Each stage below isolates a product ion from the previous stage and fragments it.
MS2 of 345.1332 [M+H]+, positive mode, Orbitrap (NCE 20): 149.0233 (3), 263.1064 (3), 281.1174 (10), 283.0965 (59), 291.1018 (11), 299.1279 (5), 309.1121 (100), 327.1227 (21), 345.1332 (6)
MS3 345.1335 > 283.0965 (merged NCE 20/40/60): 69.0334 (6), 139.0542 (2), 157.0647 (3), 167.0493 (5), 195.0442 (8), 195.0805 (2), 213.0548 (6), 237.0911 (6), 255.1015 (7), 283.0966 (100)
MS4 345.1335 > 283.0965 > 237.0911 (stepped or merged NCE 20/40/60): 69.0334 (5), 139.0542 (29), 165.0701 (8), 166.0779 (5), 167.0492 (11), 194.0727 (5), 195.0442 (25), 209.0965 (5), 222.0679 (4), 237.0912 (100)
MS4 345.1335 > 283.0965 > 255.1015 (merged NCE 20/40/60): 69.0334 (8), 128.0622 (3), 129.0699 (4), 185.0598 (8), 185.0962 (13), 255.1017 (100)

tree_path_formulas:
C19H21O6+ -(C2H6O2)-> C17H15O4+ -(CH2O2)-> C16H13O2+
C19H21O6+ -(C2H6O2)-> C17H15O4+ -(CO)-> C16H15O3+
Provide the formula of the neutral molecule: C19H20O6
Class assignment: Benzenoids / Tetralins
Structure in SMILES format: CC1CC(=O)C2=C(C1)CC(O)C1(O)C2C(=O)c2cccc(O)c2C1O
Which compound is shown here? Elmycin A
The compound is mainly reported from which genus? Streptomyces
